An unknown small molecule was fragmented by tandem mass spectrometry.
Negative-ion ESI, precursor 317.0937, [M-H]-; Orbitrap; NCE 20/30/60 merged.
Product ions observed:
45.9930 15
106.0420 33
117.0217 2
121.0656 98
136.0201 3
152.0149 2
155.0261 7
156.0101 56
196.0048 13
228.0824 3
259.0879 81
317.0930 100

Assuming [M-H]-, subtracting the adduct gives 317.0937 + 1.0073 = 318.1010 Da for the neutral.
Taking C16H15FN2O4 from the 36 candidates at 5 ppm (-1.9 ppm error, RDBE 10).
The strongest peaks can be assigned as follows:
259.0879 C14H12FN2O2-, loss of C2H2O2
196.0048 C8H3FNO4-, loss of C8H11N
121.0656 C8H9O-, loss of C8H5FN2O3
106.0420 C7H6O-, loss of C9H8FN2O3
45.9930 NO2-, loss of C16H14FNO2
Substructure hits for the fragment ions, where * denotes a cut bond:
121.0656 *Oc1ccc(CC)cc1
Annotation: CCc1ccc(OCC(=O)Nc2ccc(F)c([N+](=O)[O-])c2)cc1, C16H15FN2O4
